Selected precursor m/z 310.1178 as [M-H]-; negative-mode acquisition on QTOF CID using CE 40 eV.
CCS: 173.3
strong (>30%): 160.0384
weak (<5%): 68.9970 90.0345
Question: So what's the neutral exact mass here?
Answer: 311.1245
Question: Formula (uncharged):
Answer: C15H16F3N3O
Question: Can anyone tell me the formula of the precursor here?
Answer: C15H15F3N3O-
Question: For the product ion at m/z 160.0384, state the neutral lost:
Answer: C8H10N2O
Question: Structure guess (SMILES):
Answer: Cc1nc(C(F)(F)F)ccc1C(=O)NCc1ccc(C)n1C
